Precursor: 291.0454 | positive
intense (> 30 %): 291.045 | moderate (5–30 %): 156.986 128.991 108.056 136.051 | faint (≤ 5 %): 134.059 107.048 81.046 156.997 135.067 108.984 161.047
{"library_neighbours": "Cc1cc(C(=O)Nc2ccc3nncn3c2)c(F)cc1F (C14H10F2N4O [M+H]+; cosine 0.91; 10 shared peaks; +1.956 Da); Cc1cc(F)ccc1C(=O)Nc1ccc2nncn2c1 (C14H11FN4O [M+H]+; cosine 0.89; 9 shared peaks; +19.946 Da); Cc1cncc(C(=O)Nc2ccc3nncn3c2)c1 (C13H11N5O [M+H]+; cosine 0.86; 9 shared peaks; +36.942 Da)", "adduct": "[M+H]+", "candidate_formulas": "C12H15ClO4S (+0.6 ppm), C16H9F3S (+1.4 ppm), C14H6N6S (+2.3 ppm), C13H8ClFN4O (+3.6 ppm), C11H4F2N6O2 (+6.0 ppm); 62 CHNOPSFCl formulas within 10 ppm", "formula": "C13H8ClFN4O", "smiles": "O=C(Nc1ccc2nncn2c1)c1ccc(F)c(Cl)c1", "name": "3-chloro-4-fluoro-N-{[1,2,4]triazolo[4,3-a]pyridin-6-yl}benzamide", "instrument": "Bruker timsTOF Pro 2", "collision_energy": "stepped 20/40/60 eV", "ccs": "168.3"}
